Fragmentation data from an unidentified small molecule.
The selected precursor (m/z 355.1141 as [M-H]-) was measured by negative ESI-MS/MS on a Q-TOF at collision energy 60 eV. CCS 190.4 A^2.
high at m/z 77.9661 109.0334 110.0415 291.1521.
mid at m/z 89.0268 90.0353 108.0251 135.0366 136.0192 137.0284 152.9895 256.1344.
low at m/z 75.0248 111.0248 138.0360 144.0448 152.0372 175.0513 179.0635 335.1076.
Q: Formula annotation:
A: C16H21FN2O4S
Q: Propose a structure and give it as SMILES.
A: CC1N(C(=O)c2ccc(S(N)(=O)=O)c(F)c2)CCC12CCOCC2
